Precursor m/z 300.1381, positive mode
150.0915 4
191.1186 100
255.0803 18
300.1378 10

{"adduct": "[M+H]+", "formula": "C13H21N3O3S", "precursor_ion": "C13H22N3O3S+", "fragments": "255.0803 C11H15N2O3S+; 191.1186 C11H15N2O+; 150.0915 C9H12NO+", "smiles": "COc1cccc(N2CCN(S(=O)(=O)N(C)C)CC2)c1", "name": "4-(3-methoxyphenyl)-N,N-dimethylpiperazine-1-sulfonamide", "instrument": "Bruker timsTOF Pro 2", "collision_energy": "20 eV", "ccs": "164.9"}
